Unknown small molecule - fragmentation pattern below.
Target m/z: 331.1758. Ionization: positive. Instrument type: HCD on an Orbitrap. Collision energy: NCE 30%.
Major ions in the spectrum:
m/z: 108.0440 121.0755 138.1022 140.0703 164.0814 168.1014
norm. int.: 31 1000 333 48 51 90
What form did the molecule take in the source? [M+H]+. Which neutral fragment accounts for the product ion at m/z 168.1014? C8H9N3O. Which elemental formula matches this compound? C17H22N4O3. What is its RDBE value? 9. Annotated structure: CCOc1ccc(NC(=O)NC2CCc3[nH]ncc3C2)cc1OC.
